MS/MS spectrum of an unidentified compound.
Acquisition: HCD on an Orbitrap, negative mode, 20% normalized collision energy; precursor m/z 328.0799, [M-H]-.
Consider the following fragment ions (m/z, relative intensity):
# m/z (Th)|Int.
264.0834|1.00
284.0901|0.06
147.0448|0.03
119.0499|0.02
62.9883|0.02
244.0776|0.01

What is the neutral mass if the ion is [M-H]-? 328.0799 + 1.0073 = 329.0872 Da.
Accurate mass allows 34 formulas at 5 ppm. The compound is C15H14F3NO4 (-1.0 ppm, 8 rings plus double bonds).
Key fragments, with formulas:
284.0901 C14H13F3NO2-, loss of carbon dioxide (CO2)
264.0834 C14H12F2NO2-, loss of CHFO2
147.0448 C9H7O2-, loss of C6H6F3NO2
Rough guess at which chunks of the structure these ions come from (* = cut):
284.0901 *C1(C(F)(F)F)CCN(C(=O)C2COc3ccccc32)C1
147.0448 *C(=O)C1COc2ccccc21
In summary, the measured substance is O=C(C1COc2ccccc21)N1CCC(C(=O)O)(C(F)(F)F)C1, of composition C15H14F3NO4.
WARNING: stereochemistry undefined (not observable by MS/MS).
